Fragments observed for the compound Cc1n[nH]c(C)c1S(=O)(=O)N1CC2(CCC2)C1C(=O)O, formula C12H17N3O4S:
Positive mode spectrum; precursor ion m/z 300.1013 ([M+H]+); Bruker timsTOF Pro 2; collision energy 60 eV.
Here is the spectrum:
[67.056] 3
[77.039] 8
[79.055] 3
[80.051] 11
[81.046] 8
[94.066] 8
[95.061] 59
[96.069] 100
[111.056] 2
[123.066] 2
[159.023] 9
CCS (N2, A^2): 166.6
